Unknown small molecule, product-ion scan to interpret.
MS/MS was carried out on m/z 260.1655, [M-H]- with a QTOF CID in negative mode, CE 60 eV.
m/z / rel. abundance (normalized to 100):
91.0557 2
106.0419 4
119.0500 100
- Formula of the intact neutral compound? C16H23NO2
- Please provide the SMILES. CC(C(=O)N1CCCC(C)C1C)c1cccc(O)c1
- Compound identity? 1-(2,3-dimethylpiperidin-1-yl)-2-(3-hydroxyphenyl)propan-1-one
